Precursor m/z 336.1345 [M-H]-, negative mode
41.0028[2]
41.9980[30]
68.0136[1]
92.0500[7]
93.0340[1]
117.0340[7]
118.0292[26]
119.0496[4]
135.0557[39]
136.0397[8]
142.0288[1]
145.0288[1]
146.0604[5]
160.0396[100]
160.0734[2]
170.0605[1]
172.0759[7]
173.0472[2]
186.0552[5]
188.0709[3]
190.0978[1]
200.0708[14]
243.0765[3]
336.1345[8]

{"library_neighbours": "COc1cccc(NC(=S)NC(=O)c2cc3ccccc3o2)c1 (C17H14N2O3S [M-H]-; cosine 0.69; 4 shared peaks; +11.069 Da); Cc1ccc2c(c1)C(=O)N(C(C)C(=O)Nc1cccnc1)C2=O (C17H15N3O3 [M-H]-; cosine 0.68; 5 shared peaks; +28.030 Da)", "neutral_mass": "337.1426", "formula": "C19H19N3O3", "rdbe": "12", "smiles": "c1cc(C(=O)NCCCNc2cc(=O)oc3ccccc23)cnc1C", "instrument": "Orbitrap ID-X", "collision_energy": "45% (normalized)"}
